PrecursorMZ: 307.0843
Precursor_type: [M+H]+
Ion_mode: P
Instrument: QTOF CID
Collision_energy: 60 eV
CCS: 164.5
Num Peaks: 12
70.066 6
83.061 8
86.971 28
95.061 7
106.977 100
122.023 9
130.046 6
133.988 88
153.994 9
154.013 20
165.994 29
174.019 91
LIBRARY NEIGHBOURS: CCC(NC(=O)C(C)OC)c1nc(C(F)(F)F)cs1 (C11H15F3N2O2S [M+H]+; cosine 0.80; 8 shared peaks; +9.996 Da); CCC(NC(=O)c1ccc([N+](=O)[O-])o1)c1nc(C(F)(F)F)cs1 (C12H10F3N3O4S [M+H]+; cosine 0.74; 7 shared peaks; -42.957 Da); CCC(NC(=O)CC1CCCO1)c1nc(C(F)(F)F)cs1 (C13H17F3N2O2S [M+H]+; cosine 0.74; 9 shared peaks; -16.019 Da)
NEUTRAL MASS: 306.0762
CANDIDATE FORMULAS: C10H20F2O4S2 (-0.3 ppm), C7H19ClN4O5S (+1.8 ppm), C11H13F3N4OS (+2.6 ppm), C9H16ClN6O2P (+3.1 ppm), C13H11F5N2O (-7.0 ppm); 66 CHNOPSFCl formulas within 10 ppm
FORMULA: C11H13F3N4OS
SMILES: CCC(NCc1noc(C)n1)c1nc(C(F)(F)F)cs1
